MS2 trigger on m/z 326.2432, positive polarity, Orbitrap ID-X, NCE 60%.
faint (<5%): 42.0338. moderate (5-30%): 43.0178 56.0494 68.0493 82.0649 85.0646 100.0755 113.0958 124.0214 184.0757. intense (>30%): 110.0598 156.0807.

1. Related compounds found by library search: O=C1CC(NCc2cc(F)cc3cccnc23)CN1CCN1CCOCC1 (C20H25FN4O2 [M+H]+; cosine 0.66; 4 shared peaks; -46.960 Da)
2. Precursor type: [M+H]+
3. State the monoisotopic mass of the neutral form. 325.2365
4. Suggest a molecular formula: C17H31N3O3
5. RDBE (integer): 4
6. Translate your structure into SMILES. CC(NC1CC(=O)N(CCN2CCOCC2)C1)C1(C)CCCO1
